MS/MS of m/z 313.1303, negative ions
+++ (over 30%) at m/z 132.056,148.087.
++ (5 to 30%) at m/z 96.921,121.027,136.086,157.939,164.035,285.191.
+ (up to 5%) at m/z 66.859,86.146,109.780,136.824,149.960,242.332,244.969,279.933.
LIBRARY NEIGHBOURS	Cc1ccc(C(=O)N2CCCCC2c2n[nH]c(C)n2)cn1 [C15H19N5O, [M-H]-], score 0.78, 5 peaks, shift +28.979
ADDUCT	[M-H]-
CANDIDATE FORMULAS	C16H18N4O3 (-1.0 ppm), C10H24Cl2N6O (-4.1 ppm), C10H23ClN4O5 (+6.0 ppm), C16H18F4N2 (-9.7 ppm); 40 CHNOPSFCl formulas within 10 ppm
FORMULA	C16H18N4O3
FRAGMENTS	164.035 C8H6NO3-; 148.087 C8H10N3-; 136.086 C7H10N3-; 132.056 C7H6N3-
RDBE	10
SMILES	Cc1nc(C2CCCCN2C(=O)c2ccc3c(c2)OCO3)n[nH]1
INSTRUMENT	Bruker timsTOF Pro 2
COLLISION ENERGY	40 eV
CCS	188.2
